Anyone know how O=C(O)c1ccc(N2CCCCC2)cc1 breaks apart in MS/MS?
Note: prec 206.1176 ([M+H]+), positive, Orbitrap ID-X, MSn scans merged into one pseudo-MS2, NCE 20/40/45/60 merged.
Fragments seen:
+++ over 30%:
65.0385 [C5H5+]	150.0549 [C8H8NO2+]	206.1175 [C12H16NO2+]
++ 5 to 30%:
79.0541 [C6H7+]	95.0490 [C6H7O+]	106.0650 [C7H8N+]	146.0963 [C10H12N+]	178.0862 [C10H12NO2+]
